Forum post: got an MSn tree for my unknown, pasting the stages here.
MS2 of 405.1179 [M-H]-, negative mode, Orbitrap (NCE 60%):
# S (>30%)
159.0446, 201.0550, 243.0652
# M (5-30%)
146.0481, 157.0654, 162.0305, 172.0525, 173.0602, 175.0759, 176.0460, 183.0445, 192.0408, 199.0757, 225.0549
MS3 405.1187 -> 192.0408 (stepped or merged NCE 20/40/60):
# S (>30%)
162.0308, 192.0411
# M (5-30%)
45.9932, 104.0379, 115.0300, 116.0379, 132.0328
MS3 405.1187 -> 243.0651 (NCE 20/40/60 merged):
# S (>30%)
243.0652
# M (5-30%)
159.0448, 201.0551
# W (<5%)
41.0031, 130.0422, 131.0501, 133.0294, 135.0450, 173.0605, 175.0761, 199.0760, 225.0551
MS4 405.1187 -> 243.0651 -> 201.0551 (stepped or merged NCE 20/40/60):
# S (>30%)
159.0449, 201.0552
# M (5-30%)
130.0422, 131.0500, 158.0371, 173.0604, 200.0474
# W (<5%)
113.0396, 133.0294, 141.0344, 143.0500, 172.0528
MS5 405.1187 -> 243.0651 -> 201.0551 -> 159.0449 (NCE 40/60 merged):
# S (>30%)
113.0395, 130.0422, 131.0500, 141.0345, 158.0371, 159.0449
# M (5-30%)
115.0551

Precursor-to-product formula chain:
C20H21O9- -(C6H10O5)-> C14H11O4- -(C2H2O)-> C12H9O3- -(C2H2O)-> C10H7O2-
Predicted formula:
C20H22O9
Give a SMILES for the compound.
O(c1cc(O)cc(C=Cc2ccc(O)c(O)c2)c1)C1OC(CO)C(O)C(O)C1O
Structure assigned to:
Astringin
Source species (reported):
Picea glauca, Vitis vinifera, Picea abies, Picea sitchensis and 4 more
